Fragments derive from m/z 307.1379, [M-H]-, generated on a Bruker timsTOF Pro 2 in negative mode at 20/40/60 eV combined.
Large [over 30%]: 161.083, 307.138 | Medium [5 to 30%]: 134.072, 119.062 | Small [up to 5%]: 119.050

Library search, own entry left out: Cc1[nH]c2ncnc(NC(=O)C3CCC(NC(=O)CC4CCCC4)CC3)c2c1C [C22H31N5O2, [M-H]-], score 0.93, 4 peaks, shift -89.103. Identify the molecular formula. C15H18F2N4O. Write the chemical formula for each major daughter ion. 161.083 C8H9N4-, 134.072 C7H8N3-. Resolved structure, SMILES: Cc1[nH]c2ncnc(NC(=O)C3CCC(F)(F)CC3)c2c1C.
